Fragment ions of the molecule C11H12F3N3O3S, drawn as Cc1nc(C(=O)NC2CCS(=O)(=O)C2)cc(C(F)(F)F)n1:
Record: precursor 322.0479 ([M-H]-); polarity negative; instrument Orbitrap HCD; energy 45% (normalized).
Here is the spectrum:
41.9980 87 CNO-
63.9618 67 O2S-
78.9853 81 CH3O2S-
96.0448 41 C5H6NO-
99.9998 16
120.0059 31
161.0323 100
179.0429 17
